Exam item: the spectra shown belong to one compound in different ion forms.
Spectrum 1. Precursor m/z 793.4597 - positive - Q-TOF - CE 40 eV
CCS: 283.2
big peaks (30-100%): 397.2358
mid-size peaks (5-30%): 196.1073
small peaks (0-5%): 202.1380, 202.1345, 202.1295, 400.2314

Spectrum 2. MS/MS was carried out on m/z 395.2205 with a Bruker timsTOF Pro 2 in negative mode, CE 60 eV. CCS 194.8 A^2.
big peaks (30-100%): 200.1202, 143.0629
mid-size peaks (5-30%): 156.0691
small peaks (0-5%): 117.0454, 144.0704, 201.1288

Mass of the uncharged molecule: 396.2262 from 793.4597 as [2M+H]+, 396.2278 from 395.2205 as [M-H]-.
- what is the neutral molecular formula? C21H28N6O2
- Which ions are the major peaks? from the [2M+H]+ precursor, 397.2358 C21H29N6O2+, 202.1345 C12H16N3+, 196.1073 C9H14N3O2+
- SMILES: COCCn1nc(C)c(NC(=O)N2CCC(c3c[nH]c4ncccc34)CC2)c1C
